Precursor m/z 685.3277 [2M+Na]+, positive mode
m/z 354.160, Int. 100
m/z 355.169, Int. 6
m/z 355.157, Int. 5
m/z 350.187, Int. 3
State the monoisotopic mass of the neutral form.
331.1696
Which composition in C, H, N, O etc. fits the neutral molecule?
C18H22FN3O2
Which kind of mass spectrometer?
Bruker timsTOF Pro 2
Collision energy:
20 eV
CCS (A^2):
251.2
